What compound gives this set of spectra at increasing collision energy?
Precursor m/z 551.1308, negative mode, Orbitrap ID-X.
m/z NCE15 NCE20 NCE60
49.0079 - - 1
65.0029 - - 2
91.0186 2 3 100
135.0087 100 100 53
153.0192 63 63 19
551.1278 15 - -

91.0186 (C6H3O-) becomes the base peak at high energy, while 135.0087 (C7H3O3-) holds that role at low energy.
{"adduct": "[M-H]-", "formula": "C28H23ClF2N4O4", "smiles": "c1(C)cnc(Cl)nc1-c1ccc(N(Cc2ccc(CNC(=O)C(F)F)cc2)C(=O)c2ccc(O)cc2O)cc1"}
